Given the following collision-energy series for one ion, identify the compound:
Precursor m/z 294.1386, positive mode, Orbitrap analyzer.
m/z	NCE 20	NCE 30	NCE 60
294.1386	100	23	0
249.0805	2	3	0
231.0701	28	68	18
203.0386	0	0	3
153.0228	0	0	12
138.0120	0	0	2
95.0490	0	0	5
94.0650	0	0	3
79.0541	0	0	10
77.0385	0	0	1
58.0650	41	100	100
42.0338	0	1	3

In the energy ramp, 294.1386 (C13H20N5OS+) starts as the base peak and 58.0650 (C3H8N+) ends as it.
adduct	[M+H]+
fragments	231.0701 C11H11N4S+, 153.0228 C5H5N4S+, 58.0650 C3H8N+
formula	C13H19N5OS
smiles	n1cnc2scnc2c1N1CCCC(O)(CN(C)C)C1
